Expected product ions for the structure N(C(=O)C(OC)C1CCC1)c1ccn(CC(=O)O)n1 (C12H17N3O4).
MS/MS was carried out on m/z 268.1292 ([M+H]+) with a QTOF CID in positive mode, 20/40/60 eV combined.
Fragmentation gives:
strong (>30%): 96.056 99.081 122.035 168.041 218.093 236.103
medium (5-30%): 67.055 95.050 142.062 152.046 190.098 208.108 268.129
weak (<5%): 79.030 94.041 162.103
